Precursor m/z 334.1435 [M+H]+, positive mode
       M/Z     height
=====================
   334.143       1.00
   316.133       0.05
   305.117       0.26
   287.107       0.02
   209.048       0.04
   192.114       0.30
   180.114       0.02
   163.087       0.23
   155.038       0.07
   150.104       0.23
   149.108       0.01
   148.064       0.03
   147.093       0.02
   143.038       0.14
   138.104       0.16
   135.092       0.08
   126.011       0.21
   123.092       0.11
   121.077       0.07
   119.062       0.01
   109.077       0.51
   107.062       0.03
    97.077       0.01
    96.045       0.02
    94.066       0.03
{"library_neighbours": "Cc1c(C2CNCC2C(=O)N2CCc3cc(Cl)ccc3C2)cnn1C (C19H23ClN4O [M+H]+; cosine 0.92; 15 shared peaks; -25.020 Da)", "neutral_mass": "333.1356", "formula": "C16H20ClN5O", "fragments": "305.117 C15H18ClN4O+; 192.114 C10H14N3O+; 163.087 C9H11N2O+; 126.011 C6H5ClN+; 109.077 C6H9N2+", "smiles": "Cc1c(C2CNCC2C(=O)NCc2ccc(Cl)cn2)cnn1C", "instrument": "Bruker timsTOF Pro 2", "collision_energy": "20/40/60 eV combined", "ccs": "186.3"}
